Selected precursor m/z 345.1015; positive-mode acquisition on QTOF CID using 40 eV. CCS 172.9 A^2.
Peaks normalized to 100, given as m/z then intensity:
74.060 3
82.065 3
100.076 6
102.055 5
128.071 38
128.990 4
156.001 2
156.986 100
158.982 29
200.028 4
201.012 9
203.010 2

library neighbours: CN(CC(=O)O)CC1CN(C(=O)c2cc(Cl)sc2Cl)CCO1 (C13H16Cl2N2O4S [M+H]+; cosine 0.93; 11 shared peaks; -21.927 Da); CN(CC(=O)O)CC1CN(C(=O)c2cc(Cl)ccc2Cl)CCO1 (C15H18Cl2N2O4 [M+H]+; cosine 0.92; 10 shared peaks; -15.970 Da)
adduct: [M+H]+
candidate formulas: C12H21FO8S (+0.3 ppm), C15H18ClFN2O4 (+0.9 ppm), C19H12F4N2 (+1.6 ppm), C12H24O7S2 (-6.2 ppm), C12H18F2O9 (+6.8 ppm); 89 CHNOPSFCl formulas within 10 ppm
formula: C15H18ClFN2O4
fragments: 201.012 C9H7ClFO2+; 156.986 C7H3ClFO+; 128.071 C6H10NO2+; 102.055 C4H8NO2+; 100.076 C5H10NO+
diagnostic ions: 100.076 = methylene-morpholinium
groups: carboxylic acid, amide, tertiary amine, benzene ring, morpholine, aryl fluoride, aryl chloride
smiles: CN(CC(=O)O)CC1CN(C(=O)c2ccc(Cl)cc2F)CCO1
